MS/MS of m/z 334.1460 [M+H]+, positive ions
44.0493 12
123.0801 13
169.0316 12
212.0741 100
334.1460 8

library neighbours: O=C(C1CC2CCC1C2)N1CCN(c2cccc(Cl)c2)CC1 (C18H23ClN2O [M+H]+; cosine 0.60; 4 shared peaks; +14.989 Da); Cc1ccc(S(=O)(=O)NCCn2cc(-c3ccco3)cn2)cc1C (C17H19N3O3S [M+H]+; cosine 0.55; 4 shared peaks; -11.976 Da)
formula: C18H23NO3S
smiles: Cc1cc(C)cc(OCCNS(=O)(=O)c2ccc(C)c(C)c2)c1
instrument: Orbitrap ID-X
collision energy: 15% (normalized)
